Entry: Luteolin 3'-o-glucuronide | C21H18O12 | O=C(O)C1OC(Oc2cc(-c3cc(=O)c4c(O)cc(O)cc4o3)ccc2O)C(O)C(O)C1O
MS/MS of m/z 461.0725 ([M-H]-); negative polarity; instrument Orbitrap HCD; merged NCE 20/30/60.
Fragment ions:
113.0241 : 2 = C5H5O3-
133.0296 : 9 = C8H5O2-
149.0245 : 3 = C8H5O3-
151.0038 : 8 = C7H3O4-
175.0401 : 5 = C10H7O3-
199.0400 : 4
217.0504 : 2
285.0396 : 100 = C15H9O6-
461.0717 : 27 = C21H17O12-
